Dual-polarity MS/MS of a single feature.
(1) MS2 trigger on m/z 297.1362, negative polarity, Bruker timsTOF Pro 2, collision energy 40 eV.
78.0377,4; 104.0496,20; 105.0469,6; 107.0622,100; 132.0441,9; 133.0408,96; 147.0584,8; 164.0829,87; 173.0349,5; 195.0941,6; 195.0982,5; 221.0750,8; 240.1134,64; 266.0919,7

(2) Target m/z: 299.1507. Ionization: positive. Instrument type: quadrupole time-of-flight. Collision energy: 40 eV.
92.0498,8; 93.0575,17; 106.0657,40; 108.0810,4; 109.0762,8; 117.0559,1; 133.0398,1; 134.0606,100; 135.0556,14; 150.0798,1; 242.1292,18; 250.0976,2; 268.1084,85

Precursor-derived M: 298.1435 from 297.1362 as [M-H]-; 298.1434 from 299.1507 as [M+H]+.
1. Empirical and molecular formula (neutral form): C16H18N4O2
2. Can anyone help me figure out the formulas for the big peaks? from the [M+H]+ precursor, 268.1084 C15H14N3O2+, 242.1292 C14H16N3O+, 134.0606 C8H8NO+, 106.0657 C7H8N+, 93.0575 C6H7N+
3. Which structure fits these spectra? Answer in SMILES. CNC(=O)Nc1ccc(NC(=O)CCc2cccnc2)cc1
